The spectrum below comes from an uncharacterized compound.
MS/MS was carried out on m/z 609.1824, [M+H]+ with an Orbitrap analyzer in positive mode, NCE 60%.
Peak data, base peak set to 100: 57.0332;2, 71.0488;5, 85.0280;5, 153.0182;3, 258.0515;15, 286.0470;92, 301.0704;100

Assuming [M+H]+, subtracting the adduct gives 609.1824 - 1.0073 = 608.1751 Da for the neutral.
Considering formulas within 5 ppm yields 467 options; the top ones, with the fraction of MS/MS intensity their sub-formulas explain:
C27H30F2N4O8S -0.2 ppm, 100%
C29H36O10S2 +0.2 ppm, 100%
C21H29F5N4O11 -0.3 ppm, 100%
C26H38Cl2F4O5S -0.3 ppm, 100%
C28H32O15 +1.6 ppm, 100%
Coverage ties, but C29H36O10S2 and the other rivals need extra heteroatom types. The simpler C28H32O15 is right (+1.6 ppm; RDBE 13).
Major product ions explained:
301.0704 C16H13O6+, loss of C12H20O9
286.0470 C15H10O6+, loss of C13H23O9
258.0515 C14H10O5+, loss of C14H23O10
85.0280 C4H5O2+, loss of C24H28O13
71.0488 C4H7O+, loss of C24H26O14
Bond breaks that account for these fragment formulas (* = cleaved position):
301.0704 *Oc1cc(O)c2c(=O)cc(-c3ccc(OC)c(O)c3)oc2c1
286.0470 *Oc1cc(O)c2c(=O)cc(-c3ccc(O*)c(O)c3)oc2c1
85.0280 *C(C)C(O)C(*)O
Spectrum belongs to diosmin (C28H32O15); structure given as COc1ccc(-c2cc(=O)c3c(O)cc(OC4OC(COC5OC(C)C(O)C(O)C5O)C(O)C(O)C4O)cc3o2)cc1O.
WARNING: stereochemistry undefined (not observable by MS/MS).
